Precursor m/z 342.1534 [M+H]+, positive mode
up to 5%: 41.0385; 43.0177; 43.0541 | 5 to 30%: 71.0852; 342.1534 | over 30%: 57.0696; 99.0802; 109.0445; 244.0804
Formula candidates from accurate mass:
C17H24FNO3S (+0.1 ppm), C14H29Cl2N3S (+0.6 ppm), C10H24N5O6P (-0.9 ppm); 22 CHNOPSFCl formulas within 5 ppm
Formula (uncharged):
C17H24FNO3S
Can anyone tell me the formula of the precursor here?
C17H25FNO3S+
Label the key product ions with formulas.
244.0804 C11H15FNO2S+, 99.0802 C6H11O+, 57.0696 C4H9+
What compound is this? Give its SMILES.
CC(C)(C)CC(=O)N(Cc1ccccc1F)C1CCS(=O)(=O)C1
Which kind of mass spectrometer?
Orbitrap ID-X
CE:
NCE 15/20/60 merged
